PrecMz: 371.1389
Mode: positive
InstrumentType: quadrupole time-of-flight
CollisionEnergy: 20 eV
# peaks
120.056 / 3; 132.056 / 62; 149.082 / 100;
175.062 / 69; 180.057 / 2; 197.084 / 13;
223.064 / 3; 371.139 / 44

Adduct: [M+H]+
Formula: C18H19ClN6O
Precursor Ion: C18H20ClN6O+
Rdbe: 12
Smiles: O=C(NCc1nnc2ccccn12)NC1CCN(c2cccc(Cl)c2)C1
